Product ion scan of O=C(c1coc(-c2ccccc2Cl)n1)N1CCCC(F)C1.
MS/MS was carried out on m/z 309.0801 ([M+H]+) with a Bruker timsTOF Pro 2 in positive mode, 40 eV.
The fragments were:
MZ  Relative  Annotation
123.000  0.05
150.011  1.00  C8H5ClN+
178.006  0.33  C9H5ClNO+
206.001  0.39  C10H5ClNO2+
224.011  0.03
